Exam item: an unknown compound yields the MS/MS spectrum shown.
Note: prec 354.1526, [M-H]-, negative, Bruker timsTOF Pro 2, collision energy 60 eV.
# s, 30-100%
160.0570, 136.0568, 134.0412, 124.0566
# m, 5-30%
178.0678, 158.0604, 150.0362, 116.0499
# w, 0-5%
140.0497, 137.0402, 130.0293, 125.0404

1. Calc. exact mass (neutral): 355.1595
2. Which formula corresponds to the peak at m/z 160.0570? C10H7FN-
3. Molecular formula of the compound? C18H23F2NO4
4. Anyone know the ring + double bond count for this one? 7
5. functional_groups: carboxylic acid, amide, benzene ring, aryl fluoride
6. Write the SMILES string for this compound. Fc1cccc(F)c1CCCC(=O)NCC(C(=O)O)C1CCOCC1
7. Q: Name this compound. 3-[4-(2,6-difluorophenyl)butanamido]-2-(oxan-4-yl)propanoic acid
